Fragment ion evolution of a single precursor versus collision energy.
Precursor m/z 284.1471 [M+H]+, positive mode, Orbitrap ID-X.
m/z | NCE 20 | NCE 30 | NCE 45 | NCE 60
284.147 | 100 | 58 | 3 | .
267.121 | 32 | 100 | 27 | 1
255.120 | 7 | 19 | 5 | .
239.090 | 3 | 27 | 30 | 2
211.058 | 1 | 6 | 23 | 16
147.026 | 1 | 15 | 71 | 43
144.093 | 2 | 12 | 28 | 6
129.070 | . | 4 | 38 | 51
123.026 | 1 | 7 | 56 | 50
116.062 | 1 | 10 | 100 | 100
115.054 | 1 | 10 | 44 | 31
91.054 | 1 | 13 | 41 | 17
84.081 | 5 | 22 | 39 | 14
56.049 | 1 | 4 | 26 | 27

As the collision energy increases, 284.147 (C18H22NS+) gives way to 116.062 (C9H8+) as the dominant ion.
Peak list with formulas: 267.121 C18H19S+, 255.120 C17H19S+, 239.090 C16H15S+, 211.058 C14H11S+, 147.026 C9H7S+, 144.093 C11H12+, 129.070 C10H9+, 123.026 C7H7S+. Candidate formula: C18H21NS. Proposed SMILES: Cc1ccc(Sc2ccccc2C2CCNCC2)cc1. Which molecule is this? Tedatioxetine.
